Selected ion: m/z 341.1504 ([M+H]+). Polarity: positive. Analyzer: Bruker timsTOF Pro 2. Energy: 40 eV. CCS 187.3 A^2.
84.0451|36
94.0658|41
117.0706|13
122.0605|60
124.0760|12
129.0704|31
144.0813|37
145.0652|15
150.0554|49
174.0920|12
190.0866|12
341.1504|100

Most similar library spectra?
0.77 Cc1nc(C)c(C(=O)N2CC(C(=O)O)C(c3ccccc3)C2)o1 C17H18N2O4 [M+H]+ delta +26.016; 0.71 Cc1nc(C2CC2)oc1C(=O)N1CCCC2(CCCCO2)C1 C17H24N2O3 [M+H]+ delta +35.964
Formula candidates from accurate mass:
C19H20N2O4 (+2.4 ppm), C19H20F4O (-5.6 ppm), C9H19ClF2N10 (-5.7 ppm), C14H26FO6P (-5.8 ppm), C20H21FN2S (+6.4 ppm); 62 CHNOPSFCl formulas within 10 ppm
Suggest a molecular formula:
C19H20N2O4
Proposed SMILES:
Cc1nc(C2CC2)oc1C(=O)N1CC(C(=O)O)C(c2ccccc2)C1
